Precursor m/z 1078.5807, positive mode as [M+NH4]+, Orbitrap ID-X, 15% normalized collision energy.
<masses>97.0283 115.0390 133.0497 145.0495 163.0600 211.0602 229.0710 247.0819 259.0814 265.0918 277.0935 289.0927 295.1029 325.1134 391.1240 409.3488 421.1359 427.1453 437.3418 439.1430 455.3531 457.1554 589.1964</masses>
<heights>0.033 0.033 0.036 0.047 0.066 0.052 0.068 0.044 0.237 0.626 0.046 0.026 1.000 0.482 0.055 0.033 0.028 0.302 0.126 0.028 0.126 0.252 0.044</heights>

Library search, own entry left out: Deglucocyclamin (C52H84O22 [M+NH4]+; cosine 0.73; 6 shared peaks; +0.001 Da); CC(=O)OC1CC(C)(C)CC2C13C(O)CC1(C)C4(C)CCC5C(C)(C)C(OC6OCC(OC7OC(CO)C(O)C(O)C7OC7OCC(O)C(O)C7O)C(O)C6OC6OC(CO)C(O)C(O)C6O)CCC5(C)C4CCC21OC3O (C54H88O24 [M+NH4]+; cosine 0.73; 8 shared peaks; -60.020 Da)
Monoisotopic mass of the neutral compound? 1060.5454
Proposed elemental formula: C52H84O22
Interpreted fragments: 455.3531 C30H47O3+; 437.3418 C30H45O2+; 325.1134 C12H21O10+; 295.1029 C11H19O9+; 265.0918 C10H17O8+; 259.0814 C11H15O7+; 229.0710 C10H13O6+; 163.0600 C6H11O5+
Class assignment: Prenol lipids / Terpene glycosides
Which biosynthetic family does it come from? Terpenoids > Triterpenoids
Structure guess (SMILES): CC1(C)CCC2(C(=O)O)C(O)CC3(C)C(=CCC4C5(C)CCC(OC6OC(COC7OCC(O)C(O)C7OC7OCC(O)C(O)C7O)C(O)C(O)C6OC6OC(CO)C(O)C(O)C6O)C(C)(C)C5CCC43C)C2C1
